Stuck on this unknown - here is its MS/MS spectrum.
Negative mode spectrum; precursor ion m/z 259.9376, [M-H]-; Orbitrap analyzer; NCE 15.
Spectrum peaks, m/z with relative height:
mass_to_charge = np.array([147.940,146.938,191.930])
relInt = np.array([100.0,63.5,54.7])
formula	C5H3N5O2S3
smiles	n1nc(Sc2ncc([N+](=O)[O-])s2)sc1N
